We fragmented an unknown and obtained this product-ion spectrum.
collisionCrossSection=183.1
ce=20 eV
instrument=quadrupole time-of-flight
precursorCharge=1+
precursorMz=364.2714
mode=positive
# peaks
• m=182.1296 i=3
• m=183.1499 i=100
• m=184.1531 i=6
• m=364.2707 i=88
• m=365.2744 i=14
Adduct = [M+H]+
Precursor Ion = C19H34N5O2+
Fragments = 183.1499 C10H19N2O+, 182.1296 C9H16N3O+
Formula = C19H33N5O2
Rdbe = 6
Smiles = Cc1cc(CN2CCN(C(=O)NCC3CCN(CC(C)C)C3)CC2)on1
Name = 4-[(3-methyl-1,2-oxazol-5-yl)methyl]-N-{[1-(2-methylpropyl)pyrrolidin-3-yl]methyl}piperazine-1-carboxamide
